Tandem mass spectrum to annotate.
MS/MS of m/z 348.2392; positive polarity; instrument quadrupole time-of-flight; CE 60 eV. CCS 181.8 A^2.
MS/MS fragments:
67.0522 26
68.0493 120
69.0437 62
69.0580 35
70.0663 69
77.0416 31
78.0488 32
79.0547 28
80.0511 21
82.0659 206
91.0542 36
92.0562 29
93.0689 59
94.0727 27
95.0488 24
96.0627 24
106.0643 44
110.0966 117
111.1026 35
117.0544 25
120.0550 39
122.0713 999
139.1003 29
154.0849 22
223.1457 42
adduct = [M+H]+
formula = C18H29N5O2
smiles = CC(C)(C)OC(=O)N1C2CCC1CC(NC1CCCn3ncnc31)C2
